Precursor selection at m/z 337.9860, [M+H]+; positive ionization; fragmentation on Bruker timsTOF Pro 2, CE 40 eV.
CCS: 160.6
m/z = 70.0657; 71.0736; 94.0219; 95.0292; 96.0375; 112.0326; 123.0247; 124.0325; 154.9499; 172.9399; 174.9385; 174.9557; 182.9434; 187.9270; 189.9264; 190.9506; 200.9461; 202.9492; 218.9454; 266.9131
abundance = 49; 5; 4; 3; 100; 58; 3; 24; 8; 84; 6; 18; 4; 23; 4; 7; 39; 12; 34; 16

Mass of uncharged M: 336.9784. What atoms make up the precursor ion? C11H14BrFNO3S+. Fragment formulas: 187.9270 C6H2BrFO+; 172.9399 C6H3BrF+; 124.0325 C7H5FO+; 96.0375 C6H5F+; 70.0657 C4H8N+. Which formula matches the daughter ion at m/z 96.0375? C6H5F+. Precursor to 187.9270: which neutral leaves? C5H12NO2S. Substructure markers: 70.0657 = pyrrolinium (proline/pyrrolidine immonium). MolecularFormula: C11H13BrFNO3S. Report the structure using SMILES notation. COc1cc(Br)c(F)cc1S(=O)(=O)N1CCCC1.
